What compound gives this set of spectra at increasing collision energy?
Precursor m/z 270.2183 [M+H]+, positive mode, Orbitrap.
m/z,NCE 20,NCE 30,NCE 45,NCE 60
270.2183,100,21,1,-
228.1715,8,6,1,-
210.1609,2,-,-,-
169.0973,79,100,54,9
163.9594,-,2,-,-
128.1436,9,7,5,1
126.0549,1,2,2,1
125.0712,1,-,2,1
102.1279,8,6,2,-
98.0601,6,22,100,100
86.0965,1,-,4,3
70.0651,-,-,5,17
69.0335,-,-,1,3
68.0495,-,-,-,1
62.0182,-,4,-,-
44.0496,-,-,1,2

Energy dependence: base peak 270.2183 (C14H28N3O2+) at low CE -> 98.0601 (C5H8NO+) at high CE.
{"fragments": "169.0973 C8H13N2O2+, 98.0601 C5H8NO+, 70.0651 C4H8N+", "formula": "C14H27N3O2", "smiles": "CC(C)N(CCNC(=O)CN1CCCC1=O)C(C)C", "name": "pramiracetam"}
